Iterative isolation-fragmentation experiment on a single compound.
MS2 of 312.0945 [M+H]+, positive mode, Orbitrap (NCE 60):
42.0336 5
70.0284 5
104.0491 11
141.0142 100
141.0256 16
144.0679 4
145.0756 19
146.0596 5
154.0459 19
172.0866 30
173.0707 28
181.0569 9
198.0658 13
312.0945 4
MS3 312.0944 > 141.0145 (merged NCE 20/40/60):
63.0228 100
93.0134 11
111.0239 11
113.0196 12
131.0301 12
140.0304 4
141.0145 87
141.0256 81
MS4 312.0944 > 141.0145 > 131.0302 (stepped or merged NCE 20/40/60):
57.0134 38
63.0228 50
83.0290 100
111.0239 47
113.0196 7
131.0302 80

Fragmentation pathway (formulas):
C17H12F2N3O+ -(C10H9N3)-> C7H3F2O+
1. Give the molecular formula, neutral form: C17H11F2N3O
2. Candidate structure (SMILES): O=C(Nc1cnc(-c2ccccc2)nc1)c1ccc(F)c(F)c1
